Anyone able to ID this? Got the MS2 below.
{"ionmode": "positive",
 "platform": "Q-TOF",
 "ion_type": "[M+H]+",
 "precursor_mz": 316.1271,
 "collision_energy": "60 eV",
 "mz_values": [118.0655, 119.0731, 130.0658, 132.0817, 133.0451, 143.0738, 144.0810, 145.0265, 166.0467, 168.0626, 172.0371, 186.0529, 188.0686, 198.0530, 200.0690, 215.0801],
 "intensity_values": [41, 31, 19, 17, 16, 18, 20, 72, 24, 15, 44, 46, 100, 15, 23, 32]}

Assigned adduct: [M+H]+. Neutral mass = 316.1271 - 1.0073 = 315.1198 Da.
With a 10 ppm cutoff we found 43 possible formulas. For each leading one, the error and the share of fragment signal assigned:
C14H16F3N3O2 +1.1 ppm, 100%
C12H13N9O2 +1.9 ppm, 100%
C16H23ClFNS -8.1 ppm, 94%
C14H16F3N3O2 and C12H13N9O2 tie on the fragments. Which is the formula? C14H16F3N3O2 (+1.1 ppm, RDBE 7).
Explaining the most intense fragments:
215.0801 C10H10F3N2+, loss of C4H7NO2
200.0690 C10H9F3N+, loss of C4H8N2O2
188.0686 C9H9F3N+, loss of C5H8N2O2
186.0529 C9H7F3N+, loss of C5H10N2O2
172.0371 C8H5F3N+, loss of C6H12N2O2
166.0467 C9H6F2N+, loss of C5H11FN2O2
145.0265 C7H4F3+, loss of C7H13N3O2
119.0731 C8H9N+, loss of C6H8F3N2O2
118.0655 C8H8N+, loss of C6H9F3N2O2
Pieces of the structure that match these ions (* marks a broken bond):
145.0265 *c1ccc(C(F)(F)F)cc1
So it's NC(=O)CC(=O)N1CCN(c2ccc(C(F)(F)F)cc2)CC1, which fits C14H16F3N3O2.
